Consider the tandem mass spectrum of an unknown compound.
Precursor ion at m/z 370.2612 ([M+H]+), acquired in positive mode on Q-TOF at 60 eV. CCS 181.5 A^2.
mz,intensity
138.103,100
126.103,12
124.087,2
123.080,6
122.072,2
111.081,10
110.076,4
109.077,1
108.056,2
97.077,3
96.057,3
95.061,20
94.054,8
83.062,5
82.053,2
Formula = C21H31N5O
Smiles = CN(C)c1ncc(CNC2CCN(C(=O)CCc3ccccc3)CC2)n1C
